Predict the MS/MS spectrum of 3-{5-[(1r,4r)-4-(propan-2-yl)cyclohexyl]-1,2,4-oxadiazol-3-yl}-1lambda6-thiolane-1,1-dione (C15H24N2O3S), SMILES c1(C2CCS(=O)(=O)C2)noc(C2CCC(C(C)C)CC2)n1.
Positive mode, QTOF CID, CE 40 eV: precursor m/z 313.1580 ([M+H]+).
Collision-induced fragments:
69.071	18
83.086	50
95.061	5
119.017	8
125.133	10
221.166	23
247.181	5
313.159	100
